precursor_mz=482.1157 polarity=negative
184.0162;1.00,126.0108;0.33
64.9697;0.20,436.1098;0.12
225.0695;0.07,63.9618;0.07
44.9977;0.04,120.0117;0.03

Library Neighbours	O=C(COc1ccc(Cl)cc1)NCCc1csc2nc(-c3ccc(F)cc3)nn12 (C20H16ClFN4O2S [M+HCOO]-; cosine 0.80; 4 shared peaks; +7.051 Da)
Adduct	[M+HCOO]-
Candidate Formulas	C20H24ClN3O4S (-0.2 ppm), C18H18ClF2N7O2 (-0.8 ppm), C22H15N9S (+0.9 ppm); 121 CHNOPSFCl formulas within 5 ppm
Formula	C20H24ClN3O4S
Neutral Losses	CH2O2 (formic acid from the adduct) to 436.1098
Rdbe	10
Groups	amide; aniline nitrogen; sulfonamide; benzene ring; piperazine; aryl chloride
Smiles	O=C(COc1ccc(Cl)cc1)NCCS(=O)(=O)N1CCN(c2ccccc2)CC1
Instrument	Orbitrap ID-X
Collision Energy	merged NCE 15/20/60
